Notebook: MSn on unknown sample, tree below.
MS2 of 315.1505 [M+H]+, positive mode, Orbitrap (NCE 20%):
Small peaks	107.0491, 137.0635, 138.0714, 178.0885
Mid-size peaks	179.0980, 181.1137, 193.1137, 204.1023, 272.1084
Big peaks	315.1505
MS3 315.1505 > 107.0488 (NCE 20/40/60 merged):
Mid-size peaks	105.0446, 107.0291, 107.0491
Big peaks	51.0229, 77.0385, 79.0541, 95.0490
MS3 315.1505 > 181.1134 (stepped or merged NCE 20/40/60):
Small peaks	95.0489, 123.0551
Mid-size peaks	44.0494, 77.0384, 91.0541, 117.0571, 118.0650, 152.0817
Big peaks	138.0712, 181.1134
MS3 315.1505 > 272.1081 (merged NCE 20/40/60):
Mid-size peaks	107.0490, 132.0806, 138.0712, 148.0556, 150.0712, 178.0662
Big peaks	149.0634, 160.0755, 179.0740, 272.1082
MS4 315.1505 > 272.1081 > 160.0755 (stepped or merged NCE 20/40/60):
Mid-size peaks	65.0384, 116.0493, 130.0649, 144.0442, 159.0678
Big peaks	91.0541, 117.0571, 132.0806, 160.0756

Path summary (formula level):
C18H20FN2O2+ -(C11H13FN2O)-> C7H7O+
C18H20FN2O2+ -(C8H6O2)-> C10H14FN2+
C18H20FN2O2+ -(C2H5N)-> C16H15FNO2+ -(C6H5FO)-> C10H10NO+
FORMULA	C18H19FN2O2
SMILES	O=C(COc1ccccc1)N1CCN(c2ccccc2F)CC1
